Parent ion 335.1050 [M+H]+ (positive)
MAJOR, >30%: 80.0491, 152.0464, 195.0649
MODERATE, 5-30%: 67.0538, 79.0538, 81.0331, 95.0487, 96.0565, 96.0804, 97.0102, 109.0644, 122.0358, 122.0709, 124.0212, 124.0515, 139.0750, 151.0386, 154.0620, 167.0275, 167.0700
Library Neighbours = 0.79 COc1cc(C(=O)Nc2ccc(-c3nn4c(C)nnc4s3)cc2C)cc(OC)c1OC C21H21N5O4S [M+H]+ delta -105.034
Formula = C16H18N2O4S
Fragments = 195.0649 C10H11O4+; 152.0464 C8H8O3+; 139.0750 C8H11O2+
Groups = amide, methoxy, benzene ring, thiophene
Smiles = COc1cc(C(=O)NN=Cc2ccsc2C)cc(OC)c1OC
Name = 3,4,5-trimethoxy-N'-[(2-methyl-3-thienyl)methylene]benzohydrazide
Instrument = Orbitrap ID-X
Collision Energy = NCE 60
